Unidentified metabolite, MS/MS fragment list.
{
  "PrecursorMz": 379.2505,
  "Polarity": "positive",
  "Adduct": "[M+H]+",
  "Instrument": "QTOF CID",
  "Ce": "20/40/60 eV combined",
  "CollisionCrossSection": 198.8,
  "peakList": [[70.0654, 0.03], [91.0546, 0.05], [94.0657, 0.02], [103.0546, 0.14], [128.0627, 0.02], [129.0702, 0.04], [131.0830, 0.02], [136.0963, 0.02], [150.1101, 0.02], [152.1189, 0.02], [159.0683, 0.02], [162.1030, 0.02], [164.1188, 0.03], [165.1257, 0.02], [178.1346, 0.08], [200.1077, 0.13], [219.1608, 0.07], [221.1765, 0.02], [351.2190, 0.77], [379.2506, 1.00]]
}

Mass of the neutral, [M+H]+ basis: 379.2505 - 1.0073 = 378.2432 Da
We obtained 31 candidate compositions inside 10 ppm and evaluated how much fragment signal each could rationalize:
C15H32ClFN8 +2.6 ppm, 63%
C23H30N4O +3.3 ppm, 95%
C13H28F2N10O +4.4 ppm, 69%
C23H38S2 +4.6 ppm, 66%
Assigned: C23H30N4O; ppm error +3.3; rings + double bonds 11.
Product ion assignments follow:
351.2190 C21H27N4O+, loss of ethylene (C2H4)
219.1608 C12H19N4+, loss of C11H12O
200.1077 C13H14NO+, loss of C10H17N3
178.1346 C10H16N3+, loss of C13H15NO
103.0546 C8H7+, loss of C15H24N4O
Putative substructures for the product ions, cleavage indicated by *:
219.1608 *N1CCN(c2cc(C)nc(C(C)C)n2)CC1
Note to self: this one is Cc1cc(N2CCN(C(=O)C3(c4ccccc4)CCC3)CC2)nc(C(C)C)n1, C23H30N4O.
